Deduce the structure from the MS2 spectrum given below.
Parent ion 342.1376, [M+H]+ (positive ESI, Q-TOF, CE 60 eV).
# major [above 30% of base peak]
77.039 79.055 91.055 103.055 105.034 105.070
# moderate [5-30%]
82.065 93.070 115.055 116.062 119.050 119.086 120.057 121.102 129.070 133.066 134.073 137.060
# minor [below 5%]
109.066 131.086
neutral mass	341.1297
precursor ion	C16H24NO5S+
fragments	105.070 C8H9+, 91.055 C7H7+, 77.039 C6H5+
diagnostic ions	77.039 = phenyl
formula	C16H23NO5S
rdbe	6
groups	carboxylic acid; sulfonamide; benzene ring; piperidine
smiles	CCOc1ccc(S(=O)(=O)N2CCC(C(=O)O)CC2)c(C)c1C
name	1-(4-ethoxy-2,3-dimethylbenzenesulfonyl)piperidine-4-carboxylic acid
